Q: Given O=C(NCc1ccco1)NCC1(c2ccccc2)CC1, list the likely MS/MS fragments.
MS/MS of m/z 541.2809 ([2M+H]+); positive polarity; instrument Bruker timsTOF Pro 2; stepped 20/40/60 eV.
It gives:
81.0351, int 75; 85.0408, int 48; 91.0552, int 50; 131.0868, int 74; 148.1127, int 606; 203.1184, int 83; 271.1445, int 999
Ion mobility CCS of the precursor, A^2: 231.6
